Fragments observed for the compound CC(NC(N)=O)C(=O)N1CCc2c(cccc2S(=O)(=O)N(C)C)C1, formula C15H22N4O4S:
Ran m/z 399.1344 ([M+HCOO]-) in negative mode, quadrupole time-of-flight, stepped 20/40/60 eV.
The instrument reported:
	113.035:15 (C4H5N2O2-)
	158.059:2
	222.059:12 (C11H12NO2S-)
	222.068:3
	237.070:4 (C11H13N2O2S-)
	237.080:3
	251.050:2 (C11H11N2O3S-)
	266.074:4
	267.082:7 (C12H15N2O3S-)
	267.116:3 (C13H19N2O2S-)
	310.123:100 (C14H20N3O3S-)
	353.128:47 (C15H21N4O4S-)
	399.134:25
Collision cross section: 183.3
